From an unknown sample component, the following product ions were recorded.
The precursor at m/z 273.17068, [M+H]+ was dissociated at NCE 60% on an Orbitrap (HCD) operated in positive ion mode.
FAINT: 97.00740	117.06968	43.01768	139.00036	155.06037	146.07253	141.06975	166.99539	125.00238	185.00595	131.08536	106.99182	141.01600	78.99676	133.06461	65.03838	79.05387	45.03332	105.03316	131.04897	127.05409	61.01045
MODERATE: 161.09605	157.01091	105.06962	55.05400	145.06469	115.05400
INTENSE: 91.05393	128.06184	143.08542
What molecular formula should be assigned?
C15H20N4O
Structure, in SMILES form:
CN(Cc1ncn[nH]1)C(=O)c1ccccc1C(C)(C)C
